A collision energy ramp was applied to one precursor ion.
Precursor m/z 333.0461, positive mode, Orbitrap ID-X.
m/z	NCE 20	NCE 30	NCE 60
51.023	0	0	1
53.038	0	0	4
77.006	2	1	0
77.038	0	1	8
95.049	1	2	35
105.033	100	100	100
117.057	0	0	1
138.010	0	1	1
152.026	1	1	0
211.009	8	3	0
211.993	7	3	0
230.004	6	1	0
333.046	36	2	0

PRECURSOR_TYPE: [M+H]+. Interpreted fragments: 105.033 C7H5O+. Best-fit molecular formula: C16H13ClN2O2S. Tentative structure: O=C(c1ccccc1)N1CC(O)N(c2ccc(Cl)cc2)C1=S.
